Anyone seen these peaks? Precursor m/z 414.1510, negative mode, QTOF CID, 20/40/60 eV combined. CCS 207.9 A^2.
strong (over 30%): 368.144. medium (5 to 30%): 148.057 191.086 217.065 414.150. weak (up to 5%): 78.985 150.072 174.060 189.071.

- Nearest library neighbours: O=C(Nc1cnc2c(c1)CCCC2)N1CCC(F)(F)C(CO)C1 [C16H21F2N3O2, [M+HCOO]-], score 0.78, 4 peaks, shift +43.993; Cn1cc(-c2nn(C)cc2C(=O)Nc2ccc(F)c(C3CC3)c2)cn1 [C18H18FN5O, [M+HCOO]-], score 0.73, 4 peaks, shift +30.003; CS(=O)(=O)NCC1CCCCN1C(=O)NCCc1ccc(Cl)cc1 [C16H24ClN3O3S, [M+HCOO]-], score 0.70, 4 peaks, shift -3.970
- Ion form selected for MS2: [M+HCOO]-
- Exact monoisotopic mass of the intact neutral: 369.1522
- Possible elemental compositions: C17H24FN3O3S (+1.5 ppm), C16H23N3O7 (-2.2 ppm), C11H25Cl2N9O (-8.4 ppm); 75 CHNOPSFCl formulas within 10 ppm
- Chemical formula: C17H24FN3O3S
- What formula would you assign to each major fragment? 368.144 C17H23FN3O3S-; 191.086 C7H15N2O2S-; 148.057 C9H7FN-
- Unsaturation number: 7
- Deduced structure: CS(=O)(=O)N1CCC(CNC(=O)N2CCc3cc(F)ccc3C2)CC1
